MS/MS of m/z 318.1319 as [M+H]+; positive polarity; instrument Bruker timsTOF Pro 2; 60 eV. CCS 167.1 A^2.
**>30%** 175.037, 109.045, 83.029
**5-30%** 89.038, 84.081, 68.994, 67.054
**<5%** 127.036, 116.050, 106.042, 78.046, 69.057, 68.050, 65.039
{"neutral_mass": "317.1239", "formula": "C15H18F3NO3", "smiles": "COCC1CCC1NC(=O)Cc1cccc(OC(F)(F)F)c1"}
